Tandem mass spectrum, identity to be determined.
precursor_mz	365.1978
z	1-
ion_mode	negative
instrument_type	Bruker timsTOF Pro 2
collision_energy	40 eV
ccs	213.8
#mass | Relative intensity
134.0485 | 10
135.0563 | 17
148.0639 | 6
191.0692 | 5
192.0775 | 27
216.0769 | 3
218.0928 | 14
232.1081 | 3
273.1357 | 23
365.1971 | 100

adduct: [M-H]-
neutral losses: C7H8 (toluene) to 273.1357
formula: C21H26N4O2
smiles: CN(C(=O)c1cc(=O)[nH]c(C2CC2)n1)C1CCN(Cc2ccccc2)CC1
